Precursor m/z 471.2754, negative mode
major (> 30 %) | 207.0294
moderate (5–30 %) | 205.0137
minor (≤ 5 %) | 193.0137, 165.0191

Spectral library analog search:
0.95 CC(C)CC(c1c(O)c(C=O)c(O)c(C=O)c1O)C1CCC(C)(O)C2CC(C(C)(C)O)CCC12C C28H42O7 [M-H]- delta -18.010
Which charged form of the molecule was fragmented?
[M-H]-
Composition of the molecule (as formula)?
C28H40O6
Label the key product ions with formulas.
207.0294 C10H7O5-, 205.0137 C10H5O5-, 193.0137 C9H5O5-
Functional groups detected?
aldehyde; phenol; alcohol; benzene ring
What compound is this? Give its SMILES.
C(C)(C)CC(c1c(O)c(C=O)c(O)c(C=O)c1O)C1(C)CCC2C1C1C(CCC2(C)O)C1(C)C
Which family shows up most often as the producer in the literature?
Myrtaceae
Instrument:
Orbitrap ID-X
Collision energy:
NCE 60
